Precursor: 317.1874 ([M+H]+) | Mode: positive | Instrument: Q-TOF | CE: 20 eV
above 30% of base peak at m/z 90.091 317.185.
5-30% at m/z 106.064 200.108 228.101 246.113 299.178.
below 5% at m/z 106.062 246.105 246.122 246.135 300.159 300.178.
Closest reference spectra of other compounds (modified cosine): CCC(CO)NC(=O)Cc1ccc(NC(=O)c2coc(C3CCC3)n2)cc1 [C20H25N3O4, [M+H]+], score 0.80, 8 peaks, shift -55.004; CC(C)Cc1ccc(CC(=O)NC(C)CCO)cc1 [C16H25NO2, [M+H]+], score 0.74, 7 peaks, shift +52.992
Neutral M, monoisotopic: 316.1787
Assigned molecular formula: C18H24N2O3
Precursor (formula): C18H25N2O3+
Label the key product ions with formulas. 228.101 C14H14NO2+, 200.108 C13H14NO+, 90.091 C4H12NO+
Name: N-(4-{[(1-hydroxybutan-2-yl)carbamoyl]methyl}phenyl)cyclopent-3-ene-1-carboxamide
Report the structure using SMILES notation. O=C(Cc1ccc(NC(=O)C2CC=CC2)cc1)NC(CC)CO
